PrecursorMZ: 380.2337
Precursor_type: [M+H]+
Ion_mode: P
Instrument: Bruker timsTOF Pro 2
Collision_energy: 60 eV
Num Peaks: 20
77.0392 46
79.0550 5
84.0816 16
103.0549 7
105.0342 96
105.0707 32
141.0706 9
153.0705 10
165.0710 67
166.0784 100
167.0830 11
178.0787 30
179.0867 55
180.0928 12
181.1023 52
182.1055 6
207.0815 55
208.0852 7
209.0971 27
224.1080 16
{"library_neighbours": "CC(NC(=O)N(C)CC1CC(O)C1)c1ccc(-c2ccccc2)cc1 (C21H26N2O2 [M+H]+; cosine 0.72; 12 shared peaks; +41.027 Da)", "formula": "C23H29N3O2", "smiles": "C(=O)(NCc1cccc(CN(C)C)c1)C1CCCN(C(=O)c2ccccc2)C1", "name": "1-benzoyl-N-({3-[(dimethylamino)methyl]phenyl}methyl)piperidine-3-carboxamide"}
